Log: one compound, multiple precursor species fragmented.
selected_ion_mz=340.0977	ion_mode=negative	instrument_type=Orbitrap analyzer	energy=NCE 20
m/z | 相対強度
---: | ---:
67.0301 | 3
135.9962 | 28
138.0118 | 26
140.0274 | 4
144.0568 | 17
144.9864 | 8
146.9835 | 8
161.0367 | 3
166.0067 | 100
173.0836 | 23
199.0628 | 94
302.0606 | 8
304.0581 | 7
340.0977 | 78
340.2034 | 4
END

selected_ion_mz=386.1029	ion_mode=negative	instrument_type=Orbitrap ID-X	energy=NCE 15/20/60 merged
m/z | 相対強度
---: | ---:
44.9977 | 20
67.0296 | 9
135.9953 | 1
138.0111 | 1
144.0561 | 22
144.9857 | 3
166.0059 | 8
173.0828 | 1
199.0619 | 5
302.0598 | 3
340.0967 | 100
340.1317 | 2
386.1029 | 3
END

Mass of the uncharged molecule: 341.1050 from 340.0977 as [M-H]-, 341.1047 from 386.1029 as [M+HCOO]-.
Q: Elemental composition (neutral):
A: C17H16ClN5O
Q: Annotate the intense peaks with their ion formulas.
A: from the [M-H]- precursor, 199.0628 C10H7N4O-, 173.0836 C9H9N4-, 166.0067 C8H5ClNO-, 144.0568 C8H6N3-, 138.0118 C7H5ClN-
Q: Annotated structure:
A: O=C(NCc1cccc(Cl)c1)NCc1ccnc(-n2ccnc2)c1
